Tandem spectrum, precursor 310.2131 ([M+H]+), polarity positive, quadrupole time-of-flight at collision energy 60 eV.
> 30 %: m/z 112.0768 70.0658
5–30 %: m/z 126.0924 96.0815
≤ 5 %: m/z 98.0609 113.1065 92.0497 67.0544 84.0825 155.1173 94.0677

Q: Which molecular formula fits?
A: C16H27N3O3
Q: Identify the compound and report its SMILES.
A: CC(=O)NC1CCN(CC(=O)N2CCOCC2C2CC2)CC1
